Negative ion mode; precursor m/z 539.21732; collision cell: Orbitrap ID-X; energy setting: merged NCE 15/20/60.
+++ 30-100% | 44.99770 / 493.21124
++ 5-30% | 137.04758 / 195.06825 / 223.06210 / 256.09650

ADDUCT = [M+HCOO]-
NEUTRAL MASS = 494.2206
CANDIDATE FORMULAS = C25H35ClN2O6 (+1.5 ppm), C22H42Cl2F2O3S (-1.7 ppm), C23H37ClF2N2O3S (+2.0 ppm), C22H37F2N2O4PS (+2.3 ppm), C31H30N2O4 (-2.9 ppm); 137 CHNOPSFCl formulas within 5 ppm
FORMULA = C31H30N2O4
FRAGMENTS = 493.21124 C31H29N2O4-; 256.09650 C15H14NO3-; 195.06825 C13H9NO-
RDBE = 18
SMILES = c1cccc(C(NC(=O)Cc2ccc3oc(C(O)c4c(C)noc4C)cc3c2)c2ccc(C)cc2C)c1
